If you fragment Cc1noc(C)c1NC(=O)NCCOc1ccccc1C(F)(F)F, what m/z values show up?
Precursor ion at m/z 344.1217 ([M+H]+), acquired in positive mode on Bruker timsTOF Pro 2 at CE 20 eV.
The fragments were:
> 30 %: 113.071; 166.067; 182.093
5–30 %: 72.045; 86.060; 96.045; 212.052; 262.100; 282.105; 324.116; 344.123
≤ 5 %: 206.079
CCS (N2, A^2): 172.9
